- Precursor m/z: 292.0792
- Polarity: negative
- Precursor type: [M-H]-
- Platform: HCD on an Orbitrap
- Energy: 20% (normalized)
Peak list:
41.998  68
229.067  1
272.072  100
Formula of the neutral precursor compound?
C15H13F2NO3
Main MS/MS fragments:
272.072 C15H11FNO3-; 41.998 CNO-
Tentative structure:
CCc1cc(O)c(Oc2ccc(C(N)=O)cc2F)cc1F
